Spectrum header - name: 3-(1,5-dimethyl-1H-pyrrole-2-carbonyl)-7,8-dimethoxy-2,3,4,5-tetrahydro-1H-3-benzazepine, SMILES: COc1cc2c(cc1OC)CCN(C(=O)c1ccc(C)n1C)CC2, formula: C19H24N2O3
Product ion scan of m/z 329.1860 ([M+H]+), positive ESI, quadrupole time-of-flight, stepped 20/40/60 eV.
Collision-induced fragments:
[329.1864 76]
[234.1130 141]
[191.1065 62]
[176.0829 48]
[163.0763 37]
[161.0607 20]
[160.0884 70]
[145.0653 37]
[122.0604 999]
[94.0652 53]
Ion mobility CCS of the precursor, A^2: 176.2
